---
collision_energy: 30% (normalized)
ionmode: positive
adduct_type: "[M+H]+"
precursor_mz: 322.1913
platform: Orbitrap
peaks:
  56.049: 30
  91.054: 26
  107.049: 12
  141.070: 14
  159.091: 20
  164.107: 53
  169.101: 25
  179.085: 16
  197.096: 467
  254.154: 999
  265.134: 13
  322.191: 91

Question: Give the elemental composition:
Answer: C20H23N3O
Question: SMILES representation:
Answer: c1ccc(COc2cccc(CNCCCn3ccnc3)c2)cc1
